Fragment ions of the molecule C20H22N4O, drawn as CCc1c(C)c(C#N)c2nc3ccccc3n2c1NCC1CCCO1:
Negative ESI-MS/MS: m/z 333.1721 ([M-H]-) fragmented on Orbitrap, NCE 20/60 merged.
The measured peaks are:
182.072 0.07
206.072 0.06 <C13H8N3->
208.088 0.22 <C13H10N3->
209.059 0.05
220.088 0.06 <C14H10N3->
221.095 0.02 <C14H11N3->
232.087 0.02 <C15H10N3->
233.083 0.05 <C14H9N4->
245.083 0.03 <C15H9N4->
248.106 0.02
261.114 0.03 <C16H13N4->
333.172 1.00 <C20H21N4O->
